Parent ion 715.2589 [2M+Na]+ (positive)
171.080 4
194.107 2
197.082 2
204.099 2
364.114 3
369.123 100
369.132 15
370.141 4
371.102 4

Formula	C18H22N2O3S
Rdbe	9
Smiles	c1cc(CN(C)c2ccc(S(=O)(=O)CC)cc2)ccc1C(=O)NC
Instrument	Bruker timsTOF Pro 2
Collision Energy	stepped 20/40/60 eV
Ccs	254.4
